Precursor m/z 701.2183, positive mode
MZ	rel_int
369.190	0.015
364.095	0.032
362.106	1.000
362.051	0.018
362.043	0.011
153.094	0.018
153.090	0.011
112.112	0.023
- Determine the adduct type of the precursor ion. [2M+Na]+
- Which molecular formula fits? C16H21NO5S
- PRECURSOR_FORMULA: C32H42N2NaO10S2+
- Proposed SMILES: Cc1ccc(S(=O)(=O)N2CC3(CCC3)OCC2C)cc1C(=O)O
- Which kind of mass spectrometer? Bruker timsTOF Pro 2
- Which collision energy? 20/40/60 eV combined
- Collision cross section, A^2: 257.7
